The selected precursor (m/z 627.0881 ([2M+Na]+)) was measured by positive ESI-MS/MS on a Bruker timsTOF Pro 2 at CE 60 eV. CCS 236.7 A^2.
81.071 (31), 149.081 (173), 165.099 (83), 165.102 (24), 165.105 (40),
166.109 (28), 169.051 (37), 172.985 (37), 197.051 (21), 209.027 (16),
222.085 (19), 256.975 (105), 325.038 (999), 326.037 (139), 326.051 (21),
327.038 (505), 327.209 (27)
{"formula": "C12H15ClN2O3S", "smiles": "O=C(CS(=O)(=O)c1ncccc1Cl)NC(C)C1CC1"}
